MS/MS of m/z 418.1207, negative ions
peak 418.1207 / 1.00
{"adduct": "[M-H]-", "formula": "C20H19F2N3O5", "instrument": "Orbitrap ID-X", "collision_energy": "NCE 20"}
